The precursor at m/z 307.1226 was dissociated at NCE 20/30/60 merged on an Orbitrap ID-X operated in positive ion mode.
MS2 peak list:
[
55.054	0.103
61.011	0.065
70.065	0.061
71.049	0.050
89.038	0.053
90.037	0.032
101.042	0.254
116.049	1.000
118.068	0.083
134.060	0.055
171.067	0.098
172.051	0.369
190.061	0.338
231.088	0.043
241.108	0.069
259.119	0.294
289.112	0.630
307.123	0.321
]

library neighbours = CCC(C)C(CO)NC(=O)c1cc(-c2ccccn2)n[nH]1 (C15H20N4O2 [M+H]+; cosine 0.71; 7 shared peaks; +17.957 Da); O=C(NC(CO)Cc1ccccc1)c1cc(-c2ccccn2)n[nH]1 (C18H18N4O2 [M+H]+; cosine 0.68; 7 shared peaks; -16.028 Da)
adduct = [M+H]+
formula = C14H18N4O2S
smiles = CSCCC(CO)NC(=O)c1cc(-c2ccccn2)n[nH]1
